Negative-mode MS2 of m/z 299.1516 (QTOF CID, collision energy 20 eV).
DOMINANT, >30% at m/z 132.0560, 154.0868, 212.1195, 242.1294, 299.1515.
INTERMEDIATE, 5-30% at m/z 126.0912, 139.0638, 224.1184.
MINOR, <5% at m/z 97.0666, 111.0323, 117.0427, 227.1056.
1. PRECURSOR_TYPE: [M-H]-
2. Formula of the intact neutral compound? C16H20N4O2
3. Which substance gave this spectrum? 2-(5-cyano-2-methylpyridin-4-yl)-N-methyl-octahydropyrano[3,4-c]pyrrole-7a-carboxamide
4. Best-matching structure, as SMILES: CNC(=O)C12CCOCC1CN(c1cc(C)ncc1C#N)C2
